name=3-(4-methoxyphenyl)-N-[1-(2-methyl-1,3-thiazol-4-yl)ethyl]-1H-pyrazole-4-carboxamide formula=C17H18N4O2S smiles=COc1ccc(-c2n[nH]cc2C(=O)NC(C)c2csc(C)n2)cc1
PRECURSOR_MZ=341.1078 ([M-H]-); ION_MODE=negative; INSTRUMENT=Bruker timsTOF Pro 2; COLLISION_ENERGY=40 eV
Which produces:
(118.028 5); (145.051 6); (158.048 100); (186.044 4); (253.078 3); (311.059 4); (325.072 4); (326.085 8)
